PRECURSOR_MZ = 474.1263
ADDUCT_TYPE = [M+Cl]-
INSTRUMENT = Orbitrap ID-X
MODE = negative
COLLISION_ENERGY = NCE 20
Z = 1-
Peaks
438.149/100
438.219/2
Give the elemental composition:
C23H25N3O4S
Which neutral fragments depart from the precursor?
ClH (hydrogen chloride) to 438.149
Annotation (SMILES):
Cc1onc(-c2ccccc2)c1C(=O)Nc1ccc(S(=O)(=O)N2CCC(C)CC2)cc1
